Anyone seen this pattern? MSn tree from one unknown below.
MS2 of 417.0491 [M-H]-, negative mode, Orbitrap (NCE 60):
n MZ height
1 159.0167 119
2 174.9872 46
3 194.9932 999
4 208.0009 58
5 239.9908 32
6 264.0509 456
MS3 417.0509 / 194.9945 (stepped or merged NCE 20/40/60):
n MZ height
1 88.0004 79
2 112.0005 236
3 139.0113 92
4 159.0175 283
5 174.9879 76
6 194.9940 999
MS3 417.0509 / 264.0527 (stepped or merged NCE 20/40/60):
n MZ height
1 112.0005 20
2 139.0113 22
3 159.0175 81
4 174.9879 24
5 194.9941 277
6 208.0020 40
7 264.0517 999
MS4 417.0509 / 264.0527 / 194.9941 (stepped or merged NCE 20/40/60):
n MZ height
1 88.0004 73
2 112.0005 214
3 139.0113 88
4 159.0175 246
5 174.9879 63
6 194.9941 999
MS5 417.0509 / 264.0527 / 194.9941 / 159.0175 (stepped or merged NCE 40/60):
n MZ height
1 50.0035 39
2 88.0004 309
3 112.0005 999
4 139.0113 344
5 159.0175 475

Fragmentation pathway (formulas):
C17H14Cl2F3N4O-, minus C11H11ClN2O gives C6H3ClF3N2-
C17H14Cl2F3N4O-, minus C7H4ClNO gives C10H10ClF3N3-, minus C4H7N gives C6H3ClF3N2-, minus ClH gives C6H2F3N2-
1. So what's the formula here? C17H15Cl2F3N4O
2. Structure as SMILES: O=C(Nc1cccc(Cl)c1)N1CCN(c2ncc(C(F)(F)F)cc2Cl)CC1
3. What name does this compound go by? 4-[3-CHLORO-5-(TRIFLUOROMETHYL)PYRIDIN-2-YL]-N-(3-CHLOROPHENYL)PIPERAZINE-1-CARBOXAMIDE
